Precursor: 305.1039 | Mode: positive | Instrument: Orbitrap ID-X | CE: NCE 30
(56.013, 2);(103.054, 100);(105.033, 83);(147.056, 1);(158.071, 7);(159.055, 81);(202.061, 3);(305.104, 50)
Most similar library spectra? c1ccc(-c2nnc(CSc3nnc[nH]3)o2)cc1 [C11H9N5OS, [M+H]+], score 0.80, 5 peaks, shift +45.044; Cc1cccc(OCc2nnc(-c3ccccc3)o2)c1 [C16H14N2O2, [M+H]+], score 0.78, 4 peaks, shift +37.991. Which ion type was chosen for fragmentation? [M+H]+. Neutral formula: C17H12N4O2. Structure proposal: O=c1c2ccccc2ncn1Cc1nnc(-c2ccccc2)o1.
